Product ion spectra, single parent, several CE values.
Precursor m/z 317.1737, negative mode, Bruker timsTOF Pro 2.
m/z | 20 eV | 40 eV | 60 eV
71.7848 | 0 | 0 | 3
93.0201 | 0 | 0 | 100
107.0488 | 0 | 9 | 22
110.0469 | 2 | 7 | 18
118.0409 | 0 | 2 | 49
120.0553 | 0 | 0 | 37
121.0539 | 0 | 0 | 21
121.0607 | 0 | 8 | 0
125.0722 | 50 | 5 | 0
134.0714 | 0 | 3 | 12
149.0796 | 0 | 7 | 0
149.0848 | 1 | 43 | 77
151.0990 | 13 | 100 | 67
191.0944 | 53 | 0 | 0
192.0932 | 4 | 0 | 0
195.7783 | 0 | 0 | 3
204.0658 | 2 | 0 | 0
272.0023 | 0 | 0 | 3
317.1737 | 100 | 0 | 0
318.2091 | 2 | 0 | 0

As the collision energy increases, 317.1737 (C15H21N6O2-) gives way to 93.0201 (C3HN4-) as the dominant ion.
Adduct	[M-H]-
Fragments	191.0944 C9H11N4O-; 151.0990 C7H11N4-; 149.0848 C7H9N4-; 134.0714 C7H8N3-; 125.0722 C6H9N2O-; 121.0539 C5H5N4-; 120.0553 C6H6N3-; 118.0409 C6H4N3-
Formula	C15H22N6O2
Smiles	c1(OCC(=O)N2CCCCC2c2nc[nH]n2)c(C)nn(C)c1C
